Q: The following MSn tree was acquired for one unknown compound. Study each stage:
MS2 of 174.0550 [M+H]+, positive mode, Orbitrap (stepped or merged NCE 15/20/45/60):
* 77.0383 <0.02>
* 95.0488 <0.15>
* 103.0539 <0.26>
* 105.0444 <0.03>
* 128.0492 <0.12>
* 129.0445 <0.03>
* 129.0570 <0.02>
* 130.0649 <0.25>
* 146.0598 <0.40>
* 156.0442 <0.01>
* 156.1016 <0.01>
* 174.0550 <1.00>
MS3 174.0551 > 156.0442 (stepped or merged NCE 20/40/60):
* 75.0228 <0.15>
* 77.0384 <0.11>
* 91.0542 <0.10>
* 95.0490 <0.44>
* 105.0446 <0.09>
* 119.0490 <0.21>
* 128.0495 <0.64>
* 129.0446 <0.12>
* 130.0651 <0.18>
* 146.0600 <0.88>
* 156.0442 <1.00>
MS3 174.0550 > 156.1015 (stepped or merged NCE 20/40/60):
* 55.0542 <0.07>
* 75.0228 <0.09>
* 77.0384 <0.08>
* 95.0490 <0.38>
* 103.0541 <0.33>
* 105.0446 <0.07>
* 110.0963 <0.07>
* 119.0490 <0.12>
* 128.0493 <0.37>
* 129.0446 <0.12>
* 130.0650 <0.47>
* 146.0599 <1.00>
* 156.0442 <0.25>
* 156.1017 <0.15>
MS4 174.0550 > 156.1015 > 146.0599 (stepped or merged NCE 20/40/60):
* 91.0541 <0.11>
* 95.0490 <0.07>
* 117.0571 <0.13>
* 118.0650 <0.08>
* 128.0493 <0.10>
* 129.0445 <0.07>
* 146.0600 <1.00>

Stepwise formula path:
C10H8NO2+ -(H2O)-> C10H6NO+
- Molecular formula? C10H7NO2
- Name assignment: Isoquinoline-4-carboxylic acid
- Molecular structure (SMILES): O=C(O)c1cncc2ccccc12
